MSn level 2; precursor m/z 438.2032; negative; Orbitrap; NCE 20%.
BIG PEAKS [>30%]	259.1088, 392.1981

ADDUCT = [M+HCOO]-
CANDIDATE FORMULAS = C23H27N3O3 (-0.6 ppm), C15H31N5O5S (+1.0 ppm), C16H32F4NO3P (-1.5 ppm), C12H29F2N5O7 (+3.8 ppm); 32 CHNOPSFCl formulas within 5 ppm
FORMULA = C23H27N3O3
SMILES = CCc1ccccc1N1CC(C(=O)Nc2ccc(CC(=O)N(C)C)cc2)CC1=O
